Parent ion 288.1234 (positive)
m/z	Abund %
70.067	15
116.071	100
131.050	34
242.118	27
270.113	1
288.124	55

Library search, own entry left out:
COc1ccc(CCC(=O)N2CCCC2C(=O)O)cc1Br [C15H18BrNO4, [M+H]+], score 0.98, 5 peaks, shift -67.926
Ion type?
[M+H]+
Formula:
C16H17NO4
Observed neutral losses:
CH2O2 (formic acid (or H2O + CO)) to 242.118
Resolved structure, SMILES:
O=C(O)C1CCCN1C(=O)CCc1cc2ccccc2o1
Instrument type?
Bruker timsTOF Pro 2
Collision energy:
20 eV
CCS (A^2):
165.2
